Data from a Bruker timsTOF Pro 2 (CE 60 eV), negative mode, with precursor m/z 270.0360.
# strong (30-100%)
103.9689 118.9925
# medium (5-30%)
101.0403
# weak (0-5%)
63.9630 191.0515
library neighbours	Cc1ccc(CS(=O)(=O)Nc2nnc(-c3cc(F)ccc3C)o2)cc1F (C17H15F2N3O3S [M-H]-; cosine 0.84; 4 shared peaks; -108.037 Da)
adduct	[M-H]-
formula	C10H10FN3O3S
precursor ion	C10H9FN3O3S-
fragments	63.9630 O2S-
groups	sulfonamide; benzene ring; aryl fluoride
smiles	Cc1ccc(F)cc1-c1nnc(NS(C)(=O)=O)o1
